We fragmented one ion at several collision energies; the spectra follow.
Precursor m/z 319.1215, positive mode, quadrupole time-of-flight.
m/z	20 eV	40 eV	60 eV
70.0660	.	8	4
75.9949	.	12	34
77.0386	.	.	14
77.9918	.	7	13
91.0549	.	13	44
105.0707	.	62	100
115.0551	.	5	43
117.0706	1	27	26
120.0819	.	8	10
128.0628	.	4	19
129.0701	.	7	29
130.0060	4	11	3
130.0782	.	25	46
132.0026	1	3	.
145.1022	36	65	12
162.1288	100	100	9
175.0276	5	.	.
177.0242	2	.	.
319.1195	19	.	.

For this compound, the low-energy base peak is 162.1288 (C11H16N+) and the high-energy base peak is 105.0707 (C8H9+).
Ionized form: [M+H]+. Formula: C17H19ClN2O2. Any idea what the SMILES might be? Cc1ccccc1C(NC(=O)Cc1c(C)noc1Cl)C1CC1.
